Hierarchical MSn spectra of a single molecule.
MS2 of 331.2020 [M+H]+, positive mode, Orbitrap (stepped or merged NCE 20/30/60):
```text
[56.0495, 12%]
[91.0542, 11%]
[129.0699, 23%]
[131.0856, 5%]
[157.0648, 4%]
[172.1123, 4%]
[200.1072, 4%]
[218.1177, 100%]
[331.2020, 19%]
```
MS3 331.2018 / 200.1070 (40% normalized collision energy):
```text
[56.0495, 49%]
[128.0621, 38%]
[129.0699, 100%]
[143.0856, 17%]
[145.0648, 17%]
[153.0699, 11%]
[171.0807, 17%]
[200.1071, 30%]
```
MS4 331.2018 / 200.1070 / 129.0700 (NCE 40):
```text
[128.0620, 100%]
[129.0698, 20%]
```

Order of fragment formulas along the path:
C19H27N2O3+, minus C6H13NO2 gives C13H14NO+, minus C3H5NO gives C10H9+
Determine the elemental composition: C19H26N2O3. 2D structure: CC(C(=O)NC1CCCC1)N1CC(C(=O)O)C(c2ccccc2)C1.
